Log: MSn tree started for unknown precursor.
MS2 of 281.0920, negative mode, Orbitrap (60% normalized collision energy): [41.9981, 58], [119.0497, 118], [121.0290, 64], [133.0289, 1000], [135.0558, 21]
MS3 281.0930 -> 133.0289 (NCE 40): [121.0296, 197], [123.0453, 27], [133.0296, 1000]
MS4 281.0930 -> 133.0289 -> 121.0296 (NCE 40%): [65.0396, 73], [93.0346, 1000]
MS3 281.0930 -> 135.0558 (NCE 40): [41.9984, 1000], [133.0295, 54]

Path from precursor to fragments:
C16H13N2O3- -(C8H8N2O)-> C8H5O2- -(C)-> C7H5O2-
C16H13N2O3- -(C9H6O2)-> C7H7N2O-
Q: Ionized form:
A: [M-H]-
Q: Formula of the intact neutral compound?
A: C16H14N2O3
Q: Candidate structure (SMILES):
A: C1Oc2ccccc2C1C(=O)Nc1cccc(C(N)=O)c1
